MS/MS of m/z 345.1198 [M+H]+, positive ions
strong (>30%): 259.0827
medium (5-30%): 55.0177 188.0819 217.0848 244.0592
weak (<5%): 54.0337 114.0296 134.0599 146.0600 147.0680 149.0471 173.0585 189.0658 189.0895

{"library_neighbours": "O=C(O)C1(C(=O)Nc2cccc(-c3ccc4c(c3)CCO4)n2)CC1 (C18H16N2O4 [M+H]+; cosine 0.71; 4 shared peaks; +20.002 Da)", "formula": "C16H16N4O5", "fragments": "259.0827 C12H11N4O3+, 55.0177 C3H3O+", "groups": "ester, methoxy, benzene ring", "smiles": "COC(=O)CCn1nc2c(=O)n(-c3ccc(OC)cc3)ccn2c1=O", "name": "methyl 3-[7-(4-methoxyphenyl)-3,8-dioxo-2H,3H,7H,8H-[1,2,4]triazolo[4,3-a]pyrazin-2-yl]propanoate", "instrument": "Orbitrap ID-X", "collision_energy": "NCE 60%"}
